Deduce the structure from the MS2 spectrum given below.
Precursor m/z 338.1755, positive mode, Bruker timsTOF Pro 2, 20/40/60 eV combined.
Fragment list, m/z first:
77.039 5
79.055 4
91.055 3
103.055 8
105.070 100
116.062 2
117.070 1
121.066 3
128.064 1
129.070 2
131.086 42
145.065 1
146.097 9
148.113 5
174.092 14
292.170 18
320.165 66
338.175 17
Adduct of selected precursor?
[M+H]+
neutral_monoisotopic_mass:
337.1678
What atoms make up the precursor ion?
C21H24NO3+
Formula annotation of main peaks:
320.165 C21H22NO2+; 292.170 C20H22NO+; 174.092 C11H12NO+; 131.086 C10H11+; 105.070 C8H9+
The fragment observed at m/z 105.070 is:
C8H9+
Detected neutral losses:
H2O (water) to 320.165; CH2O2 (formic acid (or H2O + CO)) to 292.170
Key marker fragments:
91.055 = benzyl/tropylium; 77.039 = phenyl
What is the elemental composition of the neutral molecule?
C21H23NO3
How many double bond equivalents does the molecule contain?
11
Groups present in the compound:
carboxylic acid; amide; benzene ring
Q: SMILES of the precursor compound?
CC(CC(=O)N1CCCc2ccccc2C1)(C(=O)O)c1ccccc1
Which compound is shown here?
2-methyl-4-oxo-2-phenyl-4-(2,3,4,5-tetrahydro-1H-2-benzazepin-2-yl)butanoic acid
